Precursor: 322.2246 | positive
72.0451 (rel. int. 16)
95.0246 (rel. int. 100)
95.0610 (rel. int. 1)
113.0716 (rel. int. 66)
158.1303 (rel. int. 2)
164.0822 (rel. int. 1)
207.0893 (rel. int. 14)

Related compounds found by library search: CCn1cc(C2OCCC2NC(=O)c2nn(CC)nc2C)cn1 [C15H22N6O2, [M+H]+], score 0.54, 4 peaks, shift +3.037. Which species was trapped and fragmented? [M+H]+. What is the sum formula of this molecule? C16H27N5O2. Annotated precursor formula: C16H28N5O2+. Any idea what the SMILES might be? CCC(CC)n1nccc1C(=O)N1CCN(C(=O)N(C)C)CC1. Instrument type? Bruker timsTOF Pro 2. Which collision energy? 40 eV. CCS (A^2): 174.1.
